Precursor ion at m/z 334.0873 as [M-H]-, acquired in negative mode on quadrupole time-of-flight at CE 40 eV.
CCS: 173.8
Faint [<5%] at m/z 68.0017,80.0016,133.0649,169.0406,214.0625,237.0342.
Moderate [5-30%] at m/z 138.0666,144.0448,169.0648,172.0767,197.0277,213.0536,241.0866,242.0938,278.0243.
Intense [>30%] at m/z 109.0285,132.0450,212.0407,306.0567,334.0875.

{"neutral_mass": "335.0940", "precursor_ion": "C15H16N3O4S-", "formula": "C15H17N3O4S", "rdbe": "9", "smiles": "CCOc1cncc(NS(=O)(=O)c2cccc3c2OCCC3)n1", "name": "N-(6-ethoxypyrazin-2-yl)-3,4-dihydro-2H-1-benzopyran-8-sulfonamide"}
